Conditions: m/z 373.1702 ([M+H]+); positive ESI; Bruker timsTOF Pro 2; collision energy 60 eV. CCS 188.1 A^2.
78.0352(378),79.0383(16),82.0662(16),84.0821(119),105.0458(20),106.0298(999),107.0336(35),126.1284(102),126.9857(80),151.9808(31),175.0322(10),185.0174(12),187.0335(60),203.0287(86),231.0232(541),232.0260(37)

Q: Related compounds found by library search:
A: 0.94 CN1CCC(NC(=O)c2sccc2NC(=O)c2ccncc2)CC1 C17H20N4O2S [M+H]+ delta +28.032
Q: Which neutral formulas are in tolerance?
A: C15H27ClF2N2O4 (+0.5 ppm), C19H24N4O2S (+2.5 ppm), C15H32O6S2 (-3.0 ppm), C18H28O6S (+6.1 ppm), C17H23F3N4S (+9.1 ppm); 82 CHNOPSFCl formulas within 10 ppm
Q: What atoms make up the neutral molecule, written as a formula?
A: C19H24N4O2S
Q: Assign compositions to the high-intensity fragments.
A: 203.0287 C10H7N2OS+; 126.1284 C8H16N+; 106.0298 C6H4NO+; 84.0821 C5H10N+; 78.0352 C5H4N+
Q: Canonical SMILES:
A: CC(C)N1CCC(NC(=O)c2sccc2NC(=O)c2ccncc2)CC1
Q: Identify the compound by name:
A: N-(2-{[1-(propan-2-yl)piperidin-4-yl]carbamoyl}thiophen-3-yl)pyridine-4-carboxamide
